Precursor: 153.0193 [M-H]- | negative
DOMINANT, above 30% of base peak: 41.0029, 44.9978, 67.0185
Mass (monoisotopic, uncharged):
154.0266
Top-ranked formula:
C7H6O4
Precursor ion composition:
C7H5O4-
RDBE:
5
Compound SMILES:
O=C(O)c1cc(O)cc(O)c1
Name:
3,5-DIHYDROXYBENZOIC ACID
Which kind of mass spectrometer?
Orbitrap ID-X
Energy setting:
NCE 60
